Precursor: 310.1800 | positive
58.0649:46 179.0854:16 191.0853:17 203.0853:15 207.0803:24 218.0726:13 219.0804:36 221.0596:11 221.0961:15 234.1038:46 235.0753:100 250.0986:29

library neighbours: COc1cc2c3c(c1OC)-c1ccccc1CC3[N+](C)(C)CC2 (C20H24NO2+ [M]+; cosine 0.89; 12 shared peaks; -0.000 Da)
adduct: [M+H]+
candidate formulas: C20H23NO2 (-0.5 ppm), C10H21F2N7O2 (+0.8 ppm), C12H27N3O4S (+1.6 ppm), C15H23F4NO (+3.7 ppm), C17H24FNO3 (-4.2 ppm); 12 CHNOPSFCl formulas within 5 ppm
formula: C20H23NO2
name: Atherosperminine
smiles: COc1cc(CCN(C)C)c2ccc3ccccc3c2c1OC
instrument: Orbitrap ID-X
collision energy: NCE 60%
